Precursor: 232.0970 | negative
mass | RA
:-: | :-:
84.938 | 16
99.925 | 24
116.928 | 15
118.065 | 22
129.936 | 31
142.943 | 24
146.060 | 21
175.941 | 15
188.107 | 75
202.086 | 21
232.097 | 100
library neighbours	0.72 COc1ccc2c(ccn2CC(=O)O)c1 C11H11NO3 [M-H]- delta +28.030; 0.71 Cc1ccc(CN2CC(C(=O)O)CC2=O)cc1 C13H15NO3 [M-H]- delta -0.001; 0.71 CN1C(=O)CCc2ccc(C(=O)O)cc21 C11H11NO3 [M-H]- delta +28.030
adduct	[M-H]-
neutral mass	233.1052
candidate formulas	C8H16ClN5O (-0.3 ppm), C6H12FN7O2 (+2.7 ppm), C13H15NO3 (-3.9 ppm); 6 CHNOPSFCl formulas within 5 ppm
formula	C13H15NO3
neutral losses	CH2O (formaldehyde) to 202.086, CO2 (carbon dioxide) to 188.107
rdbe	7
groups	carboxylic acid, lactam, benzene ring
smiles	CC(c1ccccc1)N1CC(C(=O)O)CC1=O
name	5-oxo-1-(1-phenylethyl)pyrrolidine-3-carboxylic acid
instrument	Orbitrap ID-X
collision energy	NCE 30%
